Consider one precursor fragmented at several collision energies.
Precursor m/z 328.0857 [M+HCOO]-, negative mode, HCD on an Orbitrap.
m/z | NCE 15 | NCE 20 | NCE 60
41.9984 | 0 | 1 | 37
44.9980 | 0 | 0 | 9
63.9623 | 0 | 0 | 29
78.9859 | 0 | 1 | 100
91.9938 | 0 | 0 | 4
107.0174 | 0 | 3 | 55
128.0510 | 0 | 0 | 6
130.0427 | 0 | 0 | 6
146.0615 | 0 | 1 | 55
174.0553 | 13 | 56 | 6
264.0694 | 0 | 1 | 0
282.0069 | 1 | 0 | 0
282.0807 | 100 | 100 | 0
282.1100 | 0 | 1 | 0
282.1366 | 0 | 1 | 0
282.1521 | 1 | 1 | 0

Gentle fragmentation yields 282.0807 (C13H16NO4S-) as the main ion, while stronger fragmentation makes 78.9859 (CH3O2S-) the main ion.
Fragments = 282.0807 C13H16NO4S-, 174.0553 C10H8NO2-, 146.0615 C9H8NO-, 107.0174 C3H7O2S-, 78.9859 CH3O2S-, 63.9623 O2S-, 41.9984 CNO-
Formula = C13H17NO4S
Smiles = CC(C(=O)NC1c2ccccc2CC1O)S(C)(=O)=O
